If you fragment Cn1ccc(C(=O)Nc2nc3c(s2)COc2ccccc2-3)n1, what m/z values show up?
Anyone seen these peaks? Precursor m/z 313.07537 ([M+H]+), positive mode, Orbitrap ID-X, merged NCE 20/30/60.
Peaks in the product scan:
strong, > 30 % at m/z 109.03925; 127.04979; 313.07525.
medium, 5–30 % at m/z 54.03356; 295.06482.
weak, ≤ 5 % at m/z 188.01612.
